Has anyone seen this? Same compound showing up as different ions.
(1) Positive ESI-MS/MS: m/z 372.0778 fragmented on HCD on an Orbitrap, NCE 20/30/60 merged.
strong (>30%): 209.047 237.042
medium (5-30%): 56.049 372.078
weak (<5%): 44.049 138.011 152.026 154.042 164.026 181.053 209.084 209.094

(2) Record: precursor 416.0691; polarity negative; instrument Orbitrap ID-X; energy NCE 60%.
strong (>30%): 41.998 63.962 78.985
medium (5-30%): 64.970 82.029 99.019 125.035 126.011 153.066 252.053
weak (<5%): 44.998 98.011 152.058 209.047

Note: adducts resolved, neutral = 371.0705 from 372.0778 as [M+H]+, 371.0709 from 416.0691 as [M+HCOO]-.
Question: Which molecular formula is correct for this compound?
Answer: C15H18ClN3O4S
Question: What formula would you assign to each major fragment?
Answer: from the [M+HCOO]- precursor, 41.998 CNO-
Question: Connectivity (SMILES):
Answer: O=C(CN1CCN(c2cccc(Cl)c2)C1=O)NC1CCS(=O)(=O)C1
